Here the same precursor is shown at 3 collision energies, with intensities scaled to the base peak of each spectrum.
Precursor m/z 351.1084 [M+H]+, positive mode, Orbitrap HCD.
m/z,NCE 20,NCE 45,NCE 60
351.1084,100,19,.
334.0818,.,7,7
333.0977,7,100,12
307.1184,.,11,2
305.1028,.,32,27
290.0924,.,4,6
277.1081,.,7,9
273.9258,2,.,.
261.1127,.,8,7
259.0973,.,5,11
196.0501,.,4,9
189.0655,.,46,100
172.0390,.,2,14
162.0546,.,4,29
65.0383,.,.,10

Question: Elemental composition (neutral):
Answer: C18H14N4O4
Question: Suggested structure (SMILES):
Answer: c1cc(Nc2ccnc(Nc3ccc(C(=O)O)cc3)n2)cc(C(=O)O)c1
